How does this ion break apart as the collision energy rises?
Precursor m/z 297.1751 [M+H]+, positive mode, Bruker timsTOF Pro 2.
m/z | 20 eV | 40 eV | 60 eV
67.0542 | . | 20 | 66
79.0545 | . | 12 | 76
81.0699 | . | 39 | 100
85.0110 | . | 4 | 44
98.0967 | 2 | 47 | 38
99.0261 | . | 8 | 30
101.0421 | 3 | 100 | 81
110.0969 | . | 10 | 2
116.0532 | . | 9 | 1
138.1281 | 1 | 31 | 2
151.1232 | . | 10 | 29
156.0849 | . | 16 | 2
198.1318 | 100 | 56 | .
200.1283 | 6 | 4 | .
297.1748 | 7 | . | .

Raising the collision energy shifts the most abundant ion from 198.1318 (C11H20NS+) to 81.0699 (C6H9+).
Which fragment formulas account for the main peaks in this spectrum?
198.1318 C11H20NS+, 156.0849 C8H14NS+, 138.1281 C9H16N+, 110.0969 C7H12N+, 101.0421 C5H9S+, 99.0261 C5H7S+, 98.0967 C6H12N+, 85.0110 C4H5S+
Give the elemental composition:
C14H24N4OS
Structure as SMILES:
OCc1cn(C2CCCCC2NC2CCSCC2)nn1
